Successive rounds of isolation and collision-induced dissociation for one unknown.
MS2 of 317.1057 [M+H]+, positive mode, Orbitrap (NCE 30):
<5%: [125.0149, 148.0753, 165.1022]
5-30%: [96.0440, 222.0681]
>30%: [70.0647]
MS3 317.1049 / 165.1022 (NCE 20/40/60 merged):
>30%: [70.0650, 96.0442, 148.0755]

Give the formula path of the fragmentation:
C17H18ClN2O2+, minus C8H5ClO gives C9H13N2O+
formula: C17H17ClN2O2
smiles: C(=O)(Cc1ccc(Cl)cc1)N1CCC(Oc2ccccn2)C1
